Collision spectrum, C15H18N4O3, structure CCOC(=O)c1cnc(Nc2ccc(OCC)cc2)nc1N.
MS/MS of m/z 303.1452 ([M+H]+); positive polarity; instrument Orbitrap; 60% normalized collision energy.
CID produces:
m/e|rel. int.|ion
57.0698|2.7|
68.0129|17.8|
69.0446|2.8|
70.0286|3.7|
95.0238|100.0|
122.0724|2.3|C8H10O+
135.0551|7.5|C7H7N2O+
136.0756|2.4|C8H10NO+
163.0864|50.6|
178.0974|3.6|
184.0505|2.8|C10H6N3O+
188.0817|3.2|
200.0691|2.9|C10H8N4O+
201.0769|6.5|C10H9N4O+
212.0454|15.4|C11H6N3O2+
229.0720|5.8|C11H9N4O2+
229.1084|7.5|C12H13N4O+
240.0766|5.8|C13H10N3O2+
257.1031|33.9|C13H13N4O2+
275.1138|3.7|C13H15N4O3+
